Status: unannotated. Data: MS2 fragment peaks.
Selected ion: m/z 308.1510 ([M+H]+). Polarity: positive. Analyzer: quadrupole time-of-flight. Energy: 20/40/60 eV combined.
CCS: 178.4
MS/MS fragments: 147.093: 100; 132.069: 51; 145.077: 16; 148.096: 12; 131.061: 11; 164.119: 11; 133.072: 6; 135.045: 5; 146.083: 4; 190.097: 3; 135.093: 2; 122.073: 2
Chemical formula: C17H17N5O. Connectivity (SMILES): N(C(=O)NC(c1nccc(C)n1)C1CC1)c1ccc(C#N)cc1.
